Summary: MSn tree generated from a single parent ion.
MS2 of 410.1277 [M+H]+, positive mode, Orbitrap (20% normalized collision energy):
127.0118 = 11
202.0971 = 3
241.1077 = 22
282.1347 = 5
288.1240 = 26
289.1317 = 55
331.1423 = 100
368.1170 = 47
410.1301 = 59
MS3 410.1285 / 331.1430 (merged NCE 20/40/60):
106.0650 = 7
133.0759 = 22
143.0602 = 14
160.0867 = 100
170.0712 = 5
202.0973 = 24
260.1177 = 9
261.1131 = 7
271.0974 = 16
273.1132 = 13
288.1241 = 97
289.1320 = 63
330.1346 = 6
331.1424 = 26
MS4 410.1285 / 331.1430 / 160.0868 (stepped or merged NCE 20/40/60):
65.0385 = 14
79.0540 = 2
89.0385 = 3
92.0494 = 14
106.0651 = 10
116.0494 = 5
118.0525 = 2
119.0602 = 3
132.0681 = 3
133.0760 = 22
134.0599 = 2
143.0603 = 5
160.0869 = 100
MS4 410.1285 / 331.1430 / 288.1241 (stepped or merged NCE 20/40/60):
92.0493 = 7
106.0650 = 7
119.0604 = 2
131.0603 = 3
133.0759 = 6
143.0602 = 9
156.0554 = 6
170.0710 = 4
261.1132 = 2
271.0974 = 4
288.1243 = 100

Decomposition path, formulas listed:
C20H20N5O3S+, minus CH3O2S gives C19H17N5O+, minus C10H7N2O gives C9H10N3+
C20H20N5O3S+, minus CH3O2S gives C19H17N5O+, minus C2H3O gives C17H14N5+
Formula: C20H19N5O3S
Smiles: CC(=O)N1N=C(c2ccccc2NS(C)(=O)=O)CC1c1cccc2nccnc12
